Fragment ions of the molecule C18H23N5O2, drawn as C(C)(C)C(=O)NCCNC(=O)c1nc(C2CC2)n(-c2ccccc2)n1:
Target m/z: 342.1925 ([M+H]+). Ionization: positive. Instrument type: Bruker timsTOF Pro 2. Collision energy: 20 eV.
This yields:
# > 30 %
254.141 [C14H16N5+]; 255.127; 272.152 [C14H18N5O+]; 342.193 [C18H24N5O2+]
# 5–30 %
114.092 [C6H12NO+]; 229.110 [C12H13N4O+]
# ≤ 5 %
212.083 [C12H10N3O+]; 324.183 [C18H22N5O+]
CCS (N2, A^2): 187.6
